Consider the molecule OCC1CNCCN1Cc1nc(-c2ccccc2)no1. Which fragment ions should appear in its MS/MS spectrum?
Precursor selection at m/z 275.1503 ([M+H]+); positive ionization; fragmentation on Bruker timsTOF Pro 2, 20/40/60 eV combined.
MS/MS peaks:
m/z (Th),I(rel)
129.1029,100
98.0843,11
99.0918,7
114.0794,5
275.1509,4
83.0609,3
100.0764,3
84.0687,3
86.0605,3
82.0655,3
CCS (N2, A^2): 168.6
